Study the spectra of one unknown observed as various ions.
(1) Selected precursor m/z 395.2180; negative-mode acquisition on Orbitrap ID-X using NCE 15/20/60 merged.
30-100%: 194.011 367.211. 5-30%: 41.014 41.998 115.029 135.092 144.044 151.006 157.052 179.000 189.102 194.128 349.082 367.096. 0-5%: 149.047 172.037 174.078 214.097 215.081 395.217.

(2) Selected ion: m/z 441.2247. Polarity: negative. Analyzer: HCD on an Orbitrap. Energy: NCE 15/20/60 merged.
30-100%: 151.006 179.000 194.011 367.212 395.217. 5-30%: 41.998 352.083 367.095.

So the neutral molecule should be 396.2253 from 395.2180 as [M-H]-, 396.2265 from 441.2247 as [M+HCOO]-.
- Formula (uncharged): C21H28N6O2
- What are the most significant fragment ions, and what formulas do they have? from the [M+HCOO]- precursor, 395.217 C21H27N6O2-; 41.998 CNO-
- Chemotaxonomic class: Indoles
- Candidate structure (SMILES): COc1ccc2[nH]cc(CCNC(=O)CC3(Cn4cnnn4)CCCCC3)c2c1
